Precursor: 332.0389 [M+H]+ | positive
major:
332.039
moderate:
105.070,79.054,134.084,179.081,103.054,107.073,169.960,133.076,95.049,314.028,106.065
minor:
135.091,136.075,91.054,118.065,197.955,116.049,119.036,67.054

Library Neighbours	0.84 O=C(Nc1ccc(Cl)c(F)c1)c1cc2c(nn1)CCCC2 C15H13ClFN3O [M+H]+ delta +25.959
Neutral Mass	331.0320
Formula	C15H14BrN3O
Fragments	314.028 C15H13BrN3+, 169.960 C6H5BrN+, 135.091 C8H11N2+, 134.084 C8H10N2+, 133.076 C8H9N2+, 79.054 C6H7+
Smiles	c1(Br)ccccc1NC(=O)c1cc2c(nn1)CCCC2
Instrument	Orbitrap ID-X
Collision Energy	merged NCE 20/45/60
